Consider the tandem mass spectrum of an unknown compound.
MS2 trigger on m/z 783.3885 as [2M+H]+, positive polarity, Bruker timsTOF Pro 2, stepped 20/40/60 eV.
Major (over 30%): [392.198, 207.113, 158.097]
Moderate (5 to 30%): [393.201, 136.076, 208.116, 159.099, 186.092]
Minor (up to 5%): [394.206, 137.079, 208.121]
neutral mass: 391.1896
precursor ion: C46H51N6O6+
fragments: 392.198 C23H26N3O3+, 207.113 C11H15N2O2+, 186.092 C12H12NO+, 158.097 C11H12N+, 136.076 C8H10NO+
formula: C23H25N3O3
rdbe: 13
groups: amide; lactam; methoxy; benzene ring; indole
smiles: CCc1cccc2c(CC(=O)NC3CCN(c4ccccc4OC)C3=O)c[nH]c12
